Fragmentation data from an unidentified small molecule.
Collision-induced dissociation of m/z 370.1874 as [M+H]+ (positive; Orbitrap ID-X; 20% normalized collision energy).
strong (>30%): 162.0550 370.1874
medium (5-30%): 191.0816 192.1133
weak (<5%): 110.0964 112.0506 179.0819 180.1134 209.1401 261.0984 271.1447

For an [M+H]+ ion, the uncharged species has mass 370.1874 - 1.0073 = 369.1801 Da.
5 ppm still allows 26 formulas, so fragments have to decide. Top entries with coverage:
C19H23N5O3 +0.1 ppm, 100%
C14H24ClN9O +2.4 ppm, 100%
C13H24N9O2P +2.9 ppm, 100%
C16H24FN5O4 -3.0 ppm, 98%
C17H28N3O4P -4.4 ppm, 97%
Tie-break: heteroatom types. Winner C19H23N5O3 (+0.1 ppm, RDBE 11); runner-up C14H24ClN9O needs more element kinds.
Proposed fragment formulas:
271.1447 C16H19N2O2+, loss of C3H5N3O
192.1133 C10H14N3O+, loss of C9H10N2O2
191.0816 C10H11N2O2+, loss of C9H13N3O
162.0550 C9H8NO2+, loss of C10H16N4O
110.0964 C7H12N+, loss of C12H12N4O3
Which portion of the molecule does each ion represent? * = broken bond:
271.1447 *C1C(C2CC2)CCN1C(=O)c1cnc2c(c1)CCOC2
192.1133 *CCC(C1CC1)C(*)c1n[nH]c(=O)n1C
191.0816 *CN(*)C(=O)c1cnc2c(c1)CCOC2
162.0550 *C(=O)c1cnc2c(c1)CCOC2
Annotation: Cn1c(C2C(C3CC3)CCN2C(=O)c2cnc3c(c2)CCOC3)n[nH]c1=O, C19H23N5O3
The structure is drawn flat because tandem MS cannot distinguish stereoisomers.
